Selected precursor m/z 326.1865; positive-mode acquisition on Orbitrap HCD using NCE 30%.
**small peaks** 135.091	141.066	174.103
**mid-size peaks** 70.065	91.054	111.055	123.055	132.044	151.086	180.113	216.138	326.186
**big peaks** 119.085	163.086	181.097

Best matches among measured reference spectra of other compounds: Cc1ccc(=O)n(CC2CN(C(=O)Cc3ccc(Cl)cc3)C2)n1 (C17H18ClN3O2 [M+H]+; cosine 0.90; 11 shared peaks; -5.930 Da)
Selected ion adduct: [M+H]+
Which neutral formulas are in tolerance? C19H23N3O2 (+0.6 ppm), C9H21F2N9O2 (+1.8 ppm), C11H27N5O4S (+2.6 ppm), C16H24FN3O3 (-2.9 ppm), C17H28NO3P (-4.5 ppm); 13 CHNOPSFCl formulas within 5 ppm
Identify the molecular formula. C19H23N3O2
Precursor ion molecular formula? C19H24N3O2+
Can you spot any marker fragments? 91.054 = benzyl/tropylium
Suggested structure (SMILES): C(CC)(C(=O)N1CC(Cn2nc(C)ccc2=O)C1)c1ccccc1
